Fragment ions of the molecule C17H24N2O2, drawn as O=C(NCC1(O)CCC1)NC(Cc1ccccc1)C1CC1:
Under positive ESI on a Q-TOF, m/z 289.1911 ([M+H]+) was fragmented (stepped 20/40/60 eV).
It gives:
> 30 %: 84.081, 91.054, 102.091
5–30 %: 289.191, 271.181, 162.128, 67.054, 145.101
Collision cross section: 167.1
